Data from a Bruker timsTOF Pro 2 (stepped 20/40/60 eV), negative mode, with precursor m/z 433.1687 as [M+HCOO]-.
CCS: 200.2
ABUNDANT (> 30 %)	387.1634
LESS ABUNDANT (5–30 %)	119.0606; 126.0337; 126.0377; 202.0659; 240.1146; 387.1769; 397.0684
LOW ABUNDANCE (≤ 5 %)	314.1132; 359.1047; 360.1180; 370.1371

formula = C20H22F2N4O2
smiles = O=C(NC1CCCN(Cc2ccc(F)cc2F)C1=O)c1cnn2c1CCCC2
